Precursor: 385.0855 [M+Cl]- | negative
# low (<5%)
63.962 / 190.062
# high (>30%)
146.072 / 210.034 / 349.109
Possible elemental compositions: C14H18N6O3S (0.0 ppm), C22H22S2 (-0.6 ppm), C12H12F2N10O (-0.8 ppm), C9H18F4N6O2S (+3.7 ppm), C15H20F2O7 (-4.6 ppm); 49 CHNOPSFCl formulas within 5 ppm. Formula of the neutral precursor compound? C14H18N6O3S. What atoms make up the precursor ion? C14H18ClN6O3S-. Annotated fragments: 349.109 C14H17N6O3S-; 210.034 C8H8N3O2S-; 146.072 C8H8N3-. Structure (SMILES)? COCCn1cc(NS(=O)(=O)c2cnc3c(c2)c(C)nn3C)cn1. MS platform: Orbitrap ID-X, MSn scans merged into one pseudo-MS2. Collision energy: merged NCE 15/20/40/60.
